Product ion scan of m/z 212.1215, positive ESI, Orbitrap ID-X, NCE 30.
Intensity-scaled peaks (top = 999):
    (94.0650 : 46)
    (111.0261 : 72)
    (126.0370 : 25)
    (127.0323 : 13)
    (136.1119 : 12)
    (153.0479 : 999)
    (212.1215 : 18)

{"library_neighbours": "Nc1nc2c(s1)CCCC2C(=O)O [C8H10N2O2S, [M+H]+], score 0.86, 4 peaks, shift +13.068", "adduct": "[M+H]+", "candidate_formulas": "C10H17N3S (-0.5 ppm), C9H19ClFNO (+1.4 ppm), C8H19FNO2P (+2.3 ppm), C7H15F2N3O2 (+4.7 ppm)", "formula": "C10H17N3S", "class": "Organonitrogen compounds / Amines", "smiles": "C(CC)NC1CCc2nc(N)sc2C1"}
